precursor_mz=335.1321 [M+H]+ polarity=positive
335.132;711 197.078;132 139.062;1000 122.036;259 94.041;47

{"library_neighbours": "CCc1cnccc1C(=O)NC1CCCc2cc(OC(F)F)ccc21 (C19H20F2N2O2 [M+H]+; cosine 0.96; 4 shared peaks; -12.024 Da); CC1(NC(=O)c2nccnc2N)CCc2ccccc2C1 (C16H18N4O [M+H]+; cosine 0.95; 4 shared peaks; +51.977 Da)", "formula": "C16H16F2N4O2", "fragments": "197.078 C11H11F2O+", "smiles": "Nc1nccnc1C(=O)NC1(c2ccc(F)cc2F)CCOCC1", "name": "3-amino-N-[4-(2,4-difluorophenyl)oxan-4-yl]pyrazine-2-carboxamide", "instrument": "Bruker timsTOF Pro 2", "collision_energy": "20 eV", "ccs": "181.2"}
